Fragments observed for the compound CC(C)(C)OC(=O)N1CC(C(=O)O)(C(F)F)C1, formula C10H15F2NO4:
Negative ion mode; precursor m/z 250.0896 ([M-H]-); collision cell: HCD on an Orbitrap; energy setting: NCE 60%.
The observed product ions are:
large, >30% at m/z 62.988,66.034,130.030.
medium, 5-30% at m/z 40.019,50.003,84.025,112.020.
small, <5% at m/z 41.998,57.034,64.019,65.003,73.065,92.014.
